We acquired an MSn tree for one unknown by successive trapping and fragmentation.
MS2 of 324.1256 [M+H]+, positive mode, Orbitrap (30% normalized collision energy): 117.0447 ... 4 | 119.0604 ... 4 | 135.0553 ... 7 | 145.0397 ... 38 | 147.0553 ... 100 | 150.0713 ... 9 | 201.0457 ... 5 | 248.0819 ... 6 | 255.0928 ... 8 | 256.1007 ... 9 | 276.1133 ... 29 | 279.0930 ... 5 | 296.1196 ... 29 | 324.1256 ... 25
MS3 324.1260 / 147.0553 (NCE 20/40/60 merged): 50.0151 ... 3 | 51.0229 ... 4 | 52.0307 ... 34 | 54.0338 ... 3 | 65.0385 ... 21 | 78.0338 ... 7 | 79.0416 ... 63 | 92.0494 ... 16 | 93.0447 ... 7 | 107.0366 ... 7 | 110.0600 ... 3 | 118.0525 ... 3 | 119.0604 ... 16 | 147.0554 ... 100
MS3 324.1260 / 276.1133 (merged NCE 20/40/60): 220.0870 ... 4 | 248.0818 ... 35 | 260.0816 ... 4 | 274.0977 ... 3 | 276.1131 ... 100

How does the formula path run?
C17H15FN5O+, minus C9H8FN3 gives C8H7N2O+
C17H15FN5O+, minus FHN2 gives C17H14N3O+
1. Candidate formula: C17H14FN5O
2. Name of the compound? 7-fluoro-1-[5-(1H-1,2,3-triazol-1-yl)pyridine-3-carbonyl]-1,2,3,4-tetrahydroquinoline
3. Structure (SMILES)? O=C(c1cncc(-n2ccnn2)c1)N1CCCc2ccc(F)cc21
